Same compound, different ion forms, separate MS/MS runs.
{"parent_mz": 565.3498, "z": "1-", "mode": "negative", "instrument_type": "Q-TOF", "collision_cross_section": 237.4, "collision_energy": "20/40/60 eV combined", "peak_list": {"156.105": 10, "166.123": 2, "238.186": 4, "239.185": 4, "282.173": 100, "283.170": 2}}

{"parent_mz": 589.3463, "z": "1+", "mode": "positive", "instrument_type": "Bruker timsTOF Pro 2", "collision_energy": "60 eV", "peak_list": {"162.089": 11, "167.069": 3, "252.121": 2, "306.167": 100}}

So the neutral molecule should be 283.1785 from 565.3498 as [2M-H]-, 283.1785 from 589.3463 as [2M+Na]+.
What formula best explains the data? C15H25NO4
Write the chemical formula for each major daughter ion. from the [2M+Na]+ precursor, 306.167 C15H25NNaO4+, 162.089 C8H13NNaO+
Annotation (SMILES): CC(OCC1CC1)C(=O)N1CCCCC1CCC(=O)O
Common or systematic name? 3-{1-[2-(cyclopropylmethoxy)propanoyl]piperidin-2-yl}propanoic acid
